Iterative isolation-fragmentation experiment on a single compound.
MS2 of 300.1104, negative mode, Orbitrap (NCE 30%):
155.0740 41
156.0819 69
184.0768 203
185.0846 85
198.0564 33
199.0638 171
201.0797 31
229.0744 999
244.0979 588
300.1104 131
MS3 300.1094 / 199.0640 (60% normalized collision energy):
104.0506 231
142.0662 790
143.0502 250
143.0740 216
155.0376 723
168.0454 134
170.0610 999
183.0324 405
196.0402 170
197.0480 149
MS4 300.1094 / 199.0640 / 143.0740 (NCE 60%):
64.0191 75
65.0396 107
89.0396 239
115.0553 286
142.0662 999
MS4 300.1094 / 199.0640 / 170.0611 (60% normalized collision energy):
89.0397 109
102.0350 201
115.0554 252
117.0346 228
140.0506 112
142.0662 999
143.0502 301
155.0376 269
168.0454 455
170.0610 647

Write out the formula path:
C14H14N5O3-, minus C2H5N4O gives C12H9NO2-, minus C2O2 gives C10H9N-
C14H14N5O3-, minus C2H5N4O gives C12H9NO2-, minus CHO gives C11H8NO-
Adduct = [M-H]-
Formula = C14H15N5O3
Smiles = COC(=O)C1=C(C)Nc2nnnn2C1c1cccc(OC)c1
